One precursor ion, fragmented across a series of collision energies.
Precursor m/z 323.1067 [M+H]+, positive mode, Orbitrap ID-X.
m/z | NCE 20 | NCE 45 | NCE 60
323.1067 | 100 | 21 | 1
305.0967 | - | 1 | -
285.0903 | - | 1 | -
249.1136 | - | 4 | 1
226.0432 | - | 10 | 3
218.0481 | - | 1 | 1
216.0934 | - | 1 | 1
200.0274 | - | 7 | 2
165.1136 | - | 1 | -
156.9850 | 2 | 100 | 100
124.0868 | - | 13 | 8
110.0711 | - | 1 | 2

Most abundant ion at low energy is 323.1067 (C15H17ClFN4O+); at high energy it is 156.9850 (C7H3ClFO+).
{"formula": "C15H16ClFN4O", "smiles": "c1cnc(N2CCN(C(=O)c3c(F)cccc3Cl)CC2)n1C"}
